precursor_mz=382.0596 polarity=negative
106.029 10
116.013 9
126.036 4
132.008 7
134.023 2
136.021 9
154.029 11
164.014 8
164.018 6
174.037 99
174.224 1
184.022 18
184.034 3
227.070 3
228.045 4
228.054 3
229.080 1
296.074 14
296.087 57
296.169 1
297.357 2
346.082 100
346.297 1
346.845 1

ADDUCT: [M+Cl]-
FORMULA: C14H13F4N3O3
FRAGMENTS: 346.082 C14H12F4N3O3-; 296.087 C13H12F2N3O3-; 184.022 C8H4F2NO2-; 174.037 C7H6F2NO2-; 106.029 C6H4NO-
SMILES: CC(C(=O)Nc1ccc(OC(F)F)cc1OC(F)F)n1ccnc1
INSTRUMENT: Bruker timsTOF Pro 2
COLLISION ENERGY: stepped 20/40/60 eV
CCS: 263.1
